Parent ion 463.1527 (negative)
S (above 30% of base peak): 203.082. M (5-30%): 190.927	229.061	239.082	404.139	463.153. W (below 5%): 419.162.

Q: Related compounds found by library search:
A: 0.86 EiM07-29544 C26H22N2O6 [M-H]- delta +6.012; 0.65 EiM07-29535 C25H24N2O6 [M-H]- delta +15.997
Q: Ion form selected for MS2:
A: [M-H]-
Q: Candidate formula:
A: C25H24N2O7
Q: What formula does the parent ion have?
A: C25H23N2O7-
Q: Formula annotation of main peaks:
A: 419.162 C24H23N2O5-; 404.139 C23H20N2O5-
Q: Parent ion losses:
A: CO2 (carbon dioxide) to 419.162
Q: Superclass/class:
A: Carboxylic acids and derivatives
Q: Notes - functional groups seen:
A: carboxylic acid; amide; methoxy; benzene ring; indole
Q: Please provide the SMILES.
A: COc1cc2oc(=O)c(CC(=O)NC(Cc3c[nH]c4ccccc34)C(=O)O)c(C)c2cc1OC
Q: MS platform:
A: Orbitrap ID-X
Q: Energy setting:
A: NCE 20%
